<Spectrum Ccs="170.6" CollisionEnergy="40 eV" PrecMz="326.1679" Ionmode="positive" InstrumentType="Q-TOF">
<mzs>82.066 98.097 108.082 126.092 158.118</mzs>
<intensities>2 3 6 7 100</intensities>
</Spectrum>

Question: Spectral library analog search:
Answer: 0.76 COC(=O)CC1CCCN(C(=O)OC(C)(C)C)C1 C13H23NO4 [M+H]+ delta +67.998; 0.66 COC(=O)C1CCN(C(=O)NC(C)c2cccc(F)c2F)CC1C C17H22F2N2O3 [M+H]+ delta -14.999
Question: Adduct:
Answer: [M+H]+
Question: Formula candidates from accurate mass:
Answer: C16H21F2N3O2 (+1.4 ppm), C11H19N9O3 (-1.4 ppm), C13H22F3N3O3 (-2.2 ppm), C12H28N3O3PS (+5.3 ppm), C11H21F6N3O (+5.4 ppm); 30 CHNOPSFCl formulas within 10 ppm
Question: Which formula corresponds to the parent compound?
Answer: C16H21F2N3O2
Question: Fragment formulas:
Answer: 158.118 C8H16NO2+, 126.092 C7H12NO+
Question: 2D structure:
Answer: COCC1CC(O)CN1C(C)c1nc2ccccc2n1C(F)F
